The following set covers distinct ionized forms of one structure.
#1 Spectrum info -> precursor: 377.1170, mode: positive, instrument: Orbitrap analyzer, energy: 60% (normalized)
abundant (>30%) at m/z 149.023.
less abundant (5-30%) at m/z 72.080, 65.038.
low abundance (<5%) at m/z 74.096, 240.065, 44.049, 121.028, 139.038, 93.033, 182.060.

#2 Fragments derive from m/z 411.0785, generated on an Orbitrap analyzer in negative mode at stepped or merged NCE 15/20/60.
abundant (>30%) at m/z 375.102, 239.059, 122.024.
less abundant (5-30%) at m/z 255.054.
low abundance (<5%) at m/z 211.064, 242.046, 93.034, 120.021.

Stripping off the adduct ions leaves 376.1097 from 377.1170 as [M+H]+; 376.1091 from 411.0785 as [M+Cl]-.
Formula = C18H20N2O5S
Fragments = from the [M+Cl]- precursor, 375.102 C18H19N2O5S-; 122.024 C6H4NO2-
Smiles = CCN(CC)S(=O)(=O)c1ccc(NC(=O)c2ccc3c(c2)OCO3)cc1
